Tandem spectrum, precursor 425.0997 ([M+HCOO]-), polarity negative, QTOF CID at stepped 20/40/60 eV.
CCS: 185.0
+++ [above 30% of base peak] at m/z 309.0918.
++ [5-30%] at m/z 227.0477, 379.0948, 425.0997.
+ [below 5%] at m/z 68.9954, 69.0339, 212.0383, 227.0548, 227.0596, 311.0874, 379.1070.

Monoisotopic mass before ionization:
380.1018
Product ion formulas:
379.0948 C15H18F3N2O4S-; 309.0918 C14H17N2O4S-; 69.0339 C4H5O-
Give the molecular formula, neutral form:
C15H19F3N2O4S
2D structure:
CN(C)C(=O)c1cccc(S(=O)(=O)N2CCC(O)(C(F)(F)F)CC2)c1
What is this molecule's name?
3-{[4-hydroxy-4-(trifluoromethyl)piperidin-1-yl]sulfonyl}-N,N-dimethylbenzamide
